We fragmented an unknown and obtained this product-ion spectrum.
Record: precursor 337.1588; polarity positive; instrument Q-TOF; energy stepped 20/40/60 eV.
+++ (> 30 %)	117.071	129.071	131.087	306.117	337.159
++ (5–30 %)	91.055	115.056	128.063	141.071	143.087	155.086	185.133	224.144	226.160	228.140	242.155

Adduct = [M+NH4]+
Neutral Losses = CH5N (methylamine) to 306.117
Formula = C12H16F3N5O2
Groups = amide, tertiary amine, pyrrolidine, pyrazole, trifluoromethyl
Name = (3S,4S)-N-[1-(carbamoylmethyl)-1H-pyrazol-3-yl]-1-methyl-4-(trifluoromethyl)pyrrolidine-3-carboxamide
Smiles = CN1CC(C(=O)Nc2ccn(CC(N)=O)n2)C(C(F)(F)F)C1
